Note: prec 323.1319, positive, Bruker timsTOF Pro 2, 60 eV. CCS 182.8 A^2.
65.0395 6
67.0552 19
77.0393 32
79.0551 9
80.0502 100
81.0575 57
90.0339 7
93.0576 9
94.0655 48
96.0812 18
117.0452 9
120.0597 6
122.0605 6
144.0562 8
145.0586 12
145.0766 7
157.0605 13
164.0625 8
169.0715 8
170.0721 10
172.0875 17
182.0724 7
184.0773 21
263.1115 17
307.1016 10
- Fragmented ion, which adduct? [M+H]+
- Which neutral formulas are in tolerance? C7H18ClF3N8O (+0.6 ppm), C15H16F2N4O2 (+1.5 ppm), C11H21F3O7 (+2.1 ppm), C15H24F2OS2 (+3.0 ppm), C14H20F2O6 (+5.7 ppm); 53 CHNOPSFCl formulas within 10 ppm
- Provide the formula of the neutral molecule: C15H16F2N4O2
- Rings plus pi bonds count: 9
- SMILES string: CC(C)c1nc(C=Cc2cnn(CC(F)F)c2)ncc1C(=O)O
